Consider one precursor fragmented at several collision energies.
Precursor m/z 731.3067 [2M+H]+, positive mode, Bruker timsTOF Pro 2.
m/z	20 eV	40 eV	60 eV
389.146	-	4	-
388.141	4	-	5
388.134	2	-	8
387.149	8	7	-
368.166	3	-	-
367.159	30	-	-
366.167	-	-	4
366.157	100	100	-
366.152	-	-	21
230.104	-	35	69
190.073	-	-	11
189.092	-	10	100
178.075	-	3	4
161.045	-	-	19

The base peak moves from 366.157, C19H20N5O3+, at the lowest energy to 189.092, C12H13O2+, at the highest.
{"fragments": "366.157 C19H20N5O3+; 230.104 C11H12N5O+; 190.073 C8H8N5O+; 189.092 C12H13O2+; 161.045 C7H5N4O+", "formula": "C19H19N5O3", "smiles": "Cc1ccnc2nc(C(=O)N3CCCC3c3ccc4c(c3)OCCO4)nn12", "name": "2-(2,3-dihydro-1,4-benzodioxin-6-yl)-1-{7-methyl-[1,2,4]triazolo[1,5-a]pyrimidine-2-carbonyl}pyrrolidine"}
